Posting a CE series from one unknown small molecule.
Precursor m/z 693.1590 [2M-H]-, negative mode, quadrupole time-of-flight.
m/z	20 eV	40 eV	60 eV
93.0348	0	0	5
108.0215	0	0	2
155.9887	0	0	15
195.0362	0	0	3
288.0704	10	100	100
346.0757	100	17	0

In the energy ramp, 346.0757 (C17H16NO5S-) starts as the base peak and 288.0704 (C15H14NO3S-) ends as it.
FRAGMENTS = 346.0757 C17H16NO5S-, 288.0704 C15H14NO3S-, 155.9887 C6H4O3S-
FORMULA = C17H17NO5S
SMILES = c1cc(S(=O)(=O)Nc2ccc3c(c2)CCC3)ccc1OCC(=O)O
